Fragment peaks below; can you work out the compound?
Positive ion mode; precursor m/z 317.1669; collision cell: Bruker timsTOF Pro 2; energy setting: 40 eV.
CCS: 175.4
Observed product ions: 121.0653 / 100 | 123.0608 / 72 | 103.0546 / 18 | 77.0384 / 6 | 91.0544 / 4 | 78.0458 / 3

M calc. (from [M+H]+): 317.1669 - 1.0073 = 316.1596 Da
My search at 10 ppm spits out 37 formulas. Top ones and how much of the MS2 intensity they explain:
C15H22F2N2O3 -0.7 ppm, 100%
C11H21FN8S +0.7 ppm, 100%
C18H21FN2O2 +2.9 ppm, 100%
C10H20N8O4 -3.6 ppm, 100%
C13H19F3N6 -8.6 ppm, 100%
Fragment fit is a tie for C18H21FN2O2 and C10H20N8O4. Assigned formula C18H21FN2O2 (+2.9 ppm, RDBE 9).
MS2 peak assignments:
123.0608 C8H8F+, loss of C10H14N2O2
121.0653 C8H9O+, loss of C10H13FN2O; methoxybenzyl
103.0546 C8H7+, loss of C10H15FN2O2
91.0544 C7H7+, loss of C11H15FN2O2; benzyl/tropylium
77.0384 C6H5+, loss of C12H17FN2O2; phenyl
Compound: COc1ccc(CNC(=O)N(C)C(C)c2ccc(F)cc2)cc1; Formula: C18H21FN2O2
